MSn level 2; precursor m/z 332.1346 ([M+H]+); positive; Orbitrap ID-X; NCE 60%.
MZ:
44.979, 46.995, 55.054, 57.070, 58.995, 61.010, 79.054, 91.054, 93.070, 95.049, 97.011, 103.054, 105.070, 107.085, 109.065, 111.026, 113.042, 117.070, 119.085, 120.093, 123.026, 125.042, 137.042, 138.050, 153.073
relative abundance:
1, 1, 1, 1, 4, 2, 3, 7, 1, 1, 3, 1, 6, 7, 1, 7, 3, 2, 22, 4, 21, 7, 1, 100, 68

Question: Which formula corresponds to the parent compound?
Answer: C15H25NO3S2
Question: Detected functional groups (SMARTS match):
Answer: sulfone; alcohol; secondary amine; thiophene
Question: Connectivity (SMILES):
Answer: CC(C)(C)c1ccc(CNCC2(O)CCS(=O)(=O)CC2)s1
Question: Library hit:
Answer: 4-({[(5-tert-butylthiophen-2-yl)methyl]amino}methyl)-4-hydroxy-1lambda6-thiane-1,1-dione
